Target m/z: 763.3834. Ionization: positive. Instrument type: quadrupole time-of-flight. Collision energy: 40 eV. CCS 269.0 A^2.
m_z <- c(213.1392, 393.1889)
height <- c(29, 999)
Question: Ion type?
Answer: [2M+Na]+
Question: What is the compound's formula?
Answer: C18H25F3N4O
Question: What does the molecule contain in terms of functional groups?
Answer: amide, tertiary amine, pyridine, piperazine, trifluoromethyl
Question: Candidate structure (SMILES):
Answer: O=C(CN1CCN(c2cc(C(F)(F)F)ccn2)CC1)N1CCCCCC1
